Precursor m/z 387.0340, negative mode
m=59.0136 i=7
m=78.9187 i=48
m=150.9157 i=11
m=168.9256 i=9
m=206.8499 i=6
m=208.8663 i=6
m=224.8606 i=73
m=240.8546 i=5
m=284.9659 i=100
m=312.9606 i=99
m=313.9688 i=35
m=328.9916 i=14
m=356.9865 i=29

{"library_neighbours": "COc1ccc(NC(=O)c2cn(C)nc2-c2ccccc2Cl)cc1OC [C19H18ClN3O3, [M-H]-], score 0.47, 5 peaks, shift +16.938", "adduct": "[M-H]-", "formula": "C18H17BrN2O3", "fragments": "356.9865 C16H10BrN2O3-; 328.9916 C15H10BrN2O2-; 78.9187 Br-", "groups": "methoxy; aniline nitrogen; benzene ring; pyridine; aryl bromide", "smiles": "COc1cc(Nc2ccnc3ccc(Br)cc23)cc(OC)c1OC", "name": "SGC-GAK-1", "instrument": "Orbitrap ID-X", "collision_energy": "NCE 60"}
